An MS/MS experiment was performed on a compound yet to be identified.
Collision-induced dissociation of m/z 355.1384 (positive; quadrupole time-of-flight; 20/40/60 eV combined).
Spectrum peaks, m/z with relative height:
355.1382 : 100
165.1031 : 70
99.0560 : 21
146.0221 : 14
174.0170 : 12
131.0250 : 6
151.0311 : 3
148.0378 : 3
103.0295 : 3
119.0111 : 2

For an [M+H]+ ion, the uncharged species has mass 355.1384 - 1.0073 = 354.1311 Da.
Accurate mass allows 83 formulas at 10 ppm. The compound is C16H17F3N4O2 (+2.2 ppm, 9 rings plus double bonds).
Taking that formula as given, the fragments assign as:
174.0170 C7H3F3NO+, loss of C9H15N3O
148.0378 C6H5F3N+, loss of C10H13N3O2
146.0221 C6H3F3N+, loss of C10H15N3O2
99.0560 C4H7N2O+, loss of C12H11F3N2O
Annotated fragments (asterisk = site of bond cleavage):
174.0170 *C(=O)c1ccncc1C(F)(F)F
148.0378 *c1ccncc1C(F)(F)F
146.0221 *c1ccncc1C(F)(F)F
99.0560 *Cc1nnc(C)o1
ID: Cc1nnc(CC2CCC(NC(=O)c3ccncc3C(F)(F)F)C2)o1  FORMULA: C16H17F3N4O2
